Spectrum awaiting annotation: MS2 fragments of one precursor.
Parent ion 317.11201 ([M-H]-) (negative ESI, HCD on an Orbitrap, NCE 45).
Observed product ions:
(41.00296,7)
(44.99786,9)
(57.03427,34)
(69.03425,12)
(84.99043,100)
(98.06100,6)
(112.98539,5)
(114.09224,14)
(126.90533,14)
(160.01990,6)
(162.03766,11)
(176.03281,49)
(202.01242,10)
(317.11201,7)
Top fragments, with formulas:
202.01242 C8H3F3NO2-, 176.03281 C7H5F3NO-, 114.09224 C6H12NO-, 98.06100 C5H8NO-, 84.99043 CF3O-, 69.03425 C4H5O-, 57.03427 C3H5O-, 41.00296 C2HO-
Ion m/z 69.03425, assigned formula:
C4H5O-
What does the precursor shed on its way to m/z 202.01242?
C6H13NO
MolecularFormula:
C14H17F3N2O3
Rings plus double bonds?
6
Groups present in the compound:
alcohol; urea; benzene ring; piperidine; trifluoromethyl
Report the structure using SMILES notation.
CC1(O)CCN(C(=O)Nc2ccc(OC(F)(F)F)cc2)CC1
